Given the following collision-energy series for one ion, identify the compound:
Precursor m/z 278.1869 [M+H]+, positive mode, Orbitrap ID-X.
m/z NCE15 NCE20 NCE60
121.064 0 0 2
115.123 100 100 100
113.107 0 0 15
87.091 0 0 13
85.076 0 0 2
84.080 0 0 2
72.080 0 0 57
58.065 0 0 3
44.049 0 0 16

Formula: C15H23N3O2
Smiles: CCN1CCN(C(=O)NCCc2ccc(O)cc2)CC1
